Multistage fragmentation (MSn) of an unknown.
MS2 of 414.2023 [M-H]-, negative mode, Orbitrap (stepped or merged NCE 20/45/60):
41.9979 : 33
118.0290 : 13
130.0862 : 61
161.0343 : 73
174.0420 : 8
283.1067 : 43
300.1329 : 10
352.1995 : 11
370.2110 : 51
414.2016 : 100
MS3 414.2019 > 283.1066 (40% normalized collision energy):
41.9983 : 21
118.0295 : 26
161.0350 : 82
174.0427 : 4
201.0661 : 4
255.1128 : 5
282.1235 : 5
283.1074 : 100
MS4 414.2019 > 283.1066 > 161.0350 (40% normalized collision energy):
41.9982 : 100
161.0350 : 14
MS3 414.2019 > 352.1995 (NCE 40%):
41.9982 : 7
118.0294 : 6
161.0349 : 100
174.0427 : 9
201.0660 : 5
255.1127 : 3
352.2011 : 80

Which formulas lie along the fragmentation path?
C22H28N3O5- -(C6H13NO2)-> C16H15N2O3- -(C8H10O)-> C8H5N2O2-
State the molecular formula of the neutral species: C22H29N3O5. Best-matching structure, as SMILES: CC(C)CC(NC(=O)C1CCC(Cn2c(=O)[nH]c3ccccc3c2=O)CC1)C(=O)O.
